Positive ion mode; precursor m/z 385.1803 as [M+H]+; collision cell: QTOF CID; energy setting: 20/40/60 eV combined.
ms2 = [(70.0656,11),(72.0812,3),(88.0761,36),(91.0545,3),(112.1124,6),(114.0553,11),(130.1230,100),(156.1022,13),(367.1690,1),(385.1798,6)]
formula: C18H28N2O5S
smiles: C(COC)S(=O)(=O)c1ccc(CNC(=O)N2CCC(C)OC(C)C2)cc1
